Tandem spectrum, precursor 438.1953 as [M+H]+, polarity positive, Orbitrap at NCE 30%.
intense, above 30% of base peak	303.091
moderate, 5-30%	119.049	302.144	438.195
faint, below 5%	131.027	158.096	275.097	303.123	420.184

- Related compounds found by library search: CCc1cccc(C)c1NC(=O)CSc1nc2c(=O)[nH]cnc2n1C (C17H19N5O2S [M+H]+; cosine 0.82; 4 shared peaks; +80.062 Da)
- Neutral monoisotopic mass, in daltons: 437.1885
- Give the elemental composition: C23H27N5O2S
- Major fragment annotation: 420.184 C23H26N5OS+; 303.091 C14H15N4O2S+; 302.144 C15H20N5S+; 119.049 C8H7O+
- Putative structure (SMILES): CCc1cccc(C)c1NC(=O)CSc1nnc(CNC(=O)c2cccc(C)c2)n1C
